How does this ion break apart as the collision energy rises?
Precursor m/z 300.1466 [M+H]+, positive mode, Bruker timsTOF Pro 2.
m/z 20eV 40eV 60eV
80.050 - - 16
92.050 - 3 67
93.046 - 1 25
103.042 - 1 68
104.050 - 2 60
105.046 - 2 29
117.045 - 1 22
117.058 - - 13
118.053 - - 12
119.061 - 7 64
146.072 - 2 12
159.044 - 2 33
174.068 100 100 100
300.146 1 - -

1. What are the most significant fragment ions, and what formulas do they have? 174.068 C9H8N3O+; 146.072 C8H8N3+; 119.061 C7H7N2+; 118.053 C7H6N2+; 117.045 C7H5N2+; 105.046 C6H5N2+; 93.046 C5H5N2+; 80.050 C5H6N+
2. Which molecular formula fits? C15H17N5O2
3. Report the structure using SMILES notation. Cc1cc(CN(C)C(=O)c2cnn(C)c2-n2cccc2)no1
